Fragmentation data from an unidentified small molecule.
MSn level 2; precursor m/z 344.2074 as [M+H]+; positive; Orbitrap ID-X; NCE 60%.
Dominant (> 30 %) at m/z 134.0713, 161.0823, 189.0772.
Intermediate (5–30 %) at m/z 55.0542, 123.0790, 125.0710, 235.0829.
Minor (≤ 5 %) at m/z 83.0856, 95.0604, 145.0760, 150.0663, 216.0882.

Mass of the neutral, [M+H]+ basis: 344.2074 - 1.0073 = 343.2001 Da
The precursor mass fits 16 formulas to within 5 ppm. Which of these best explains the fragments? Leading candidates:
C13H26ClN9 +0.4 ppm, 75%
C18H25N5O2 -2.0 ppm, 96%
C9H27FN9O2P -2.4 ppm, 43%
C11H30FN7S2 +3.8 ppm, 42%
With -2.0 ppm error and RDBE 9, C18H25N5O2 fits the fragments better than the alternatives.
Fragment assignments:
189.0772 C9H9N4O+, loss of C9H17NO
161.0823 C8H9N4+, loss of C10H17NO2
134.0713 C7H8N3+, loss of C11H18N2O2
123.0790 C6H9N3+, loss of C12H17N2O2
55.0542 C4H7+, loss of C14H19N5O2
Substructure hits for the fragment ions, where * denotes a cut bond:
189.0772 *c1cc(=O)n(-c2nc(C)cc(C)n2)[nH]1
Identified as CCN(C(=O)c1cc(=O)n(-c2nc(C)cc(C)n2)[nH]1)C1CCCCC1 (molecular formula C18H25N5O2).
